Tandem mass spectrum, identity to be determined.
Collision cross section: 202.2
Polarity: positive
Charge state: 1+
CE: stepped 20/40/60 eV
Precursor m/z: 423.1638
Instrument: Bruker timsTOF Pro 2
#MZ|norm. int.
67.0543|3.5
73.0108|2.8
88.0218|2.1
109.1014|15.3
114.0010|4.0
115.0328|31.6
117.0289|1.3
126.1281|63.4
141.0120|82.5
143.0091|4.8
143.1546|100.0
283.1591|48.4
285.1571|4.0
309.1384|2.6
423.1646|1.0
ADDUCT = [M+H]+
FORMULA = C18H26N6O2S2
SMILES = Cc1csc(NC(=O)NCC2CCCC(CNC(=O)Nc3nc(C)cs3)C2)n1
